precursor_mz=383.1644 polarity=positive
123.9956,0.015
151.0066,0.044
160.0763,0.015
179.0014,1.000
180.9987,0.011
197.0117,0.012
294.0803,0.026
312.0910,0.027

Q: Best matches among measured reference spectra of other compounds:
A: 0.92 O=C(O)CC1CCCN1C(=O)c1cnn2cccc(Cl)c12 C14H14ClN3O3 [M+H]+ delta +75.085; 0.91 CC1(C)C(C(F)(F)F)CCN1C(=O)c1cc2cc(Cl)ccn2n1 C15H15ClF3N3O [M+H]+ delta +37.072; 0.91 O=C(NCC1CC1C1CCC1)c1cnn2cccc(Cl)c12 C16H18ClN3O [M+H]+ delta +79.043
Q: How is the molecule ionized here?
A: [M+H]+
Q: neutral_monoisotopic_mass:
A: 382.1560
Q: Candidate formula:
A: C21H23ClN4O
Q: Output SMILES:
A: Cc1ccc(C(CNC(=O)c2cc3cc(Cl)ccn3n2)N2CCCC2)cc1
Q: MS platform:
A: Bruker timsTOF Pro 2
Q: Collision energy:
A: 40 eV
Q: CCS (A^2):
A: 197.4
